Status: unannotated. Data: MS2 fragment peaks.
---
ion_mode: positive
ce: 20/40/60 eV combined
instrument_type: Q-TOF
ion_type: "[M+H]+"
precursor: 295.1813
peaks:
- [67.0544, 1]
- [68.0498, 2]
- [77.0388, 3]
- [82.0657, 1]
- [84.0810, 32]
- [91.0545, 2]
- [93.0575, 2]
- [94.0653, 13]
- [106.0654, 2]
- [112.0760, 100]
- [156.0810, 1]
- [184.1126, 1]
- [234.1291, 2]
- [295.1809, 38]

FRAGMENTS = 112.0760 C6H10NO+, 94.0653 C6H8N+, 84.0810 C5H10N+, 77.0388 C6H5+
FORMULA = C19H22N2O
GROUPS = amide; secondary amine; benzene ring; piperidine
SMILES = O=C(Nc1ccccc1Cc1ccccc1)C1CCNCC1
